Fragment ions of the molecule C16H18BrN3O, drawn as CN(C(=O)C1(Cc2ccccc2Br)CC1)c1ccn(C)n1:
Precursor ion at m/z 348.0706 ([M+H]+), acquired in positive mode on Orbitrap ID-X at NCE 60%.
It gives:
42.0338 3;
56.0494 3;
81.0446 4;
82.0524 5;
83.0602 5;
93.0446 4;
97.0633 9;
110.0712 87;
112.0869 9;
115.0542 15;
116.0620 5;
128.0621 3;
129.0699 48;
130.0777 100;
138.1027 9;
164.0820 4;
168.9651 19;
169.0763 6
